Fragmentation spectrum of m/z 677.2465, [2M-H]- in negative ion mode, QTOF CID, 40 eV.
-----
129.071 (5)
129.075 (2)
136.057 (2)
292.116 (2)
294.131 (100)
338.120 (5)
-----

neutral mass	339.1271
formula	C20H18FNO3
precursor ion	C40H35F2N2O6-
fragments	129.071 C10H9-
smiles	Cc1cc(C(NC(=O)C2C3Cc4ccccc4C32)C(=O)O)ccc1F
name	2-({1H,1aH,6H,6aH-cyclopropa[a]inden-1-yl}formamido)-2-(4-fluoro-3-methylphenyl)acetic acid
